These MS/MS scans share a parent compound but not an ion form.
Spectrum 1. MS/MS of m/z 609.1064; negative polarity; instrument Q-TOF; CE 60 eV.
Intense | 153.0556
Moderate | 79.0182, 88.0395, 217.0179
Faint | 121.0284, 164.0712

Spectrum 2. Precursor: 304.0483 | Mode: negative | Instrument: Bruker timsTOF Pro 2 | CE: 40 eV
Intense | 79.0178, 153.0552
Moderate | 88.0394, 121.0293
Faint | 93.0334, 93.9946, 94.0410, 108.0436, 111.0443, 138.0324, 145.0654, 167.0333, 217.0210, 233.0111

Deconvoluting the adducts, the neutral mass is 305.0568 from 609.1064 as [2M-H]-; 305.0556 from 304.0483 as [M-H]-.
Which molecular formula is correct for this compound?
C11H15NO7S
Fragment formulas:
from the [2M-H]- precursor, 217.0179 C8H9O5S-, 153.0556 C8H9O3-, 88.0395 C3H6NO2-
Enter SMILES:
c1(C)oc(C)c(S(=O)(=O)N(C)CC(=O)O)c1C(=O)OC
Identify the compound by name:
2-[N-methyl-4-(methoxycarbonyl)-2,5-dimethylfuran-3-sulfonamido]acetic acid
